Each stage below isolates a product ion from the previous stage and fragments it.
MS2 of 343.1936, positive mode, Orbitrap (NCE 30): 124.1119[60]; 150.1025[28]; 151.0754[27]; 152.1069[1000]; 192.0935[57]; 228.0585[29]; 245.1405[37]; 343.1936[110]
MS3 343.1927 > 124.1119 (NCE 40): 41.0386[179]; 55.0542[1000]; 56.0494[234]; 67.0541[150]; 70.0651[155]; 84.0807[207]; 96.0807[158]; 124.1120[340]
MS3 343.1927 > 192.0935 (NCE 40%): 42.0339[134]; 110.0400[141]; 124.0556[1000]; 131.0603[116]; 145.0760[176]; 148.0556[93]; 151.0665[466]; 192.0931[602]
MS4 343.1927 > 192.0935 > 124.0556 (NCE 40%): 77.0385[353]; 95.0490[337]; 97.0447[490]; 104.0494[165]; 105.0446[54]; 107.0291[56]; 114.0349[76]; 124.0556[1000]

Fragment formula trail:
C19H24FN4O+ -(C11H10FN3O)-> C8H14N+
C19H24FN4O+ -(C9H13NO)-> C10H11FN3+
- PRECURSOR_TYPE: [M+H]+
- Determine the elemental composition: C19H23FN4O
- What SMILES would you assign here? Cc1cc(NC(=O)C2CCN(C3CC3)CC2)n(-c2ccccc2F)n1
